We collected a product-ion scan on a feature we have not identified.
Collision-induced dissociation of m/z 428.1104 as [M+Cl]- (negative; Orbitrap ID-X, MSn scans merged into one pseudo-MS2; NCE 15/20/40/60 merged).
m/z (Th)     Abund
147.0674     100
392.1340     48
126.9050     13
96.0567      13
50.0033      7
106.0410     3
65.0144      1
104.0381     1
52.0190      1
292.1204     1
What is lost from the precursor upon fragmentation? ClH (hydrogen chloride) to 392.1340
Neutral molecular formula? C18H18F3N5O2
Suggested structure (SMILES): Cc1cc2nccc(NC(=O)NCc3ccc(COCC(F)(F)F)cc3)n2n1
